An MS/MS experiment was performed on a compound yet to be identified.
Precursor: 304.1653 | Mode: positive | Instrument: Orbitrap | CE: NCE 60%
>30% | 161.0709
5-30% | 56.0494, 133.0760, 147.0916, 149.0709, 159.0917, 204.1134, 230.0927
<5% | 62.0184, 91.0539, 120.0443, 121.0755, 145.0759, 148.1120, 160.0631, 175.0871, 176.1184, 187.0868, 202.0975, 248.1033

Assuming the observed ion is [M+H]+, M is 304.1653 - 1.0073 = 303.1580 Da.
Note: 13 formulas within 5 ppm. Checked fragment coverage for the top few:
C14H23F2N3S -0.2 ppm, 24%
C16H21N3O3 -0.9 ppm, 98%
C10H22N7O2P +2.5 ppm, 47%
C9H21N9OS -3.1 ppm, 34%
C9H18FN9O2 +4.2 ppm, 51%
A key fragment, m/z 248.1033, matches C12H14N3O3+ derived from C16H21N3O3 and has no counterpart in C9H18FN9O2.
Since C16H21N3O3 explains more fragment intensity than any rival, it was chosen (-0.9 ppm, RDBE 8).
Peak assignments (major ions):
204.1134 C11H14N3O+, loss of a Boc group, as isobutene + CO2 (C5H8O2)
161.0709 C9H9N2O+, loss of C7H13NO2
159.0917 C10H11N2+, loss of C6H11NO3
149.0709 C8H9N2O+, loss of C8H13NO2
147.0916 C9H11N2+, loss of C7H11NO3
133.0760 C8H9N2+, loss of C8H13NO3
56.0494 C3H6N+, loss of C13H16N2O3
Substructures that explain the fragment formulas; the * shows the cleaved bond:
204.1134 *N1CCC2(CC1)C(=O)Nc1ncccc12
Annotation: CC(C)(C)OC(=O)N1CCC2(CC1)C(=O)Nc1ncccc12, C16H21N3O3
